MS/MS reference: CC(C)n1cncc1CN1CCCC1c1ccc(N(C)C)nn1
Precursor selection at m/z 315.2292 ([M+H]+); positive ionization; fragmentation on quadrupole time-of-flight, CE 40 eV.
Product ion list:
- (81.045 100) C4H5N2+
- (123.092 59) C7H11N2+
- (124.088 9) C6H10N3+
- (131.061 3) C8H7N2+
- (133.077 3) C8H9N2+
- (161.096 2) C9H11N3+
- (164.118 4) C9H14N3+
- (174.103 16) C10H12N3+
- (176.119 29) C10H14N3+
- (177.115 7) C9H13N4+
- (191.131 4) C10H15N4+
- (205.145 10) C11H17N4+
